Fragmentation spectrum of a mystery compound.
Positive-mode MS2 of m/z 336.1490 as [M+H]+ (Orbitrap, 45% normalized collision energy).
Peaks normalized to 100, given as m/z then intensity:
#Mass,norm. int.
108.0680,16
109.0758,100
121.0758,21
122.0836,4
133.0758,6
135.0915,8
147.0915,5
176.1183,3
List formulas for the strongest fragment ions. 135.0915 C8H11N2+; 133.0758 C8H9N2+; 121.0758 C7H9N2+; 109.0758 C6H9N2+; 108.0680 C6H8N2+. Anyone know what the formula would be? C15H21N5O2S. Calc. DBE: 8. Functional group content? aniline nitrogen; sulfonamide; pyridine; piperazine; pyrazole. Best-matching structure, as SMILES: Cc1ccnc(N2CCN(S(=O)(=O)c3c(C)cnn3C)CC2)c1.
